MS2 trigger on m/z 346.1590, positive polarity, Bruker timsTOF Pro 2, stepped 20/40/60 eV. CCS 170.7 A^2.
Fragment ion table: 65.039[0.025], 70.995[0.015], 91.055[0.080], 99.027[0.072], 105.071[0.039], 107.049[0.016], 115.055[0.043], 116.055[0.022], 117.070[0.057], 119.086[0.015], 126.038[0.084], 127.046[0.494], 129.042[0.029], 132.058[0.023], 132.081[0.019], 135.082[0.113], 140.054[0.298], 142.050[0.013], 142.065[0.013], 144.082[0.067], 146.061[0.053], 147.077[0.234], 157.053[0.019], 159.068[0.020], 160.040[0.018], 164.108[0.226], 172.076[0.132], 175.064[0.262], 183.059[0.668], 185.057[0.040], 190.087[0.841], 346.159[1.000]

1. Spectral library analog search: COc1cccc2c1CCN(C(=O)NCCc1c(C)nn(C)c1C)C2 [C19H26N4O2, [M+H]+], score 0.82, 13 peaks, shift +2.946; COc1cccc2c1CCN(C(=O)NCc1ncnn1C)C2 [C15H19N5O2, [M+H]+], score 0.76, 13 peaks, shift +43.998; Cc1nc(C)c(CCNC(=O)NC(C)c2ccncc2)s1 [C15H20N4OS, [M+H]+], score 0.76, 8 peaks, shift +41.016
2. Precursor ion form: [M+H]+
3. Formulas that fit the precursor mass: C9H25FN7O2PS (+1.5 ppm), C18H23N3O2S (+1.8 ppm), C16H28NO3PS (-3.0 ppm), C11H20FN9OS (+6.3 ppm), C13H29FNO4PS (-6.3 ppm); 57 CHNOPSFCl formulas within 10 ppm
4. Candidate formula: C18H23N3O2S
5. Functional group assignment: methoxy; urea; benzene ring; thiazole
6. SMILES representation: COc1cccc2c1CCN(C(=O)NCCc1sc(C)nc1C)C2
